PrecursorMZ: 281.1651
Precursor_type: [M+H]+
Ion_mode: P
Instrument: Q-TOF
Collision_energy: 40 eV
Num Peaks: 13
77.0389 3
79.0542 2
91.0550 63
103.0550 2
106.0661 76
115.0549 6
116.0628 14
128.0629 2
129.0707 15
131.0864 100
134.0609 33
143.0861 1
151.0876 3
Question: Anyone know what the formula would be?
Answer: C18H20N2O
Question: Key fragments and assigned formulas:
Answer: 131.0864 C10H11+; 106.0661 C7H8N+; 91.0550 C7H7+
Question: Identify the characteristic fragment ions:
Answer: 91.0550 = benzyl/tropylium, 77.0389 = phenyl
Question: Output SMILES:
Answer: NC(=O)c1ccc(CNC2CCc3ccccc3C2)cc1
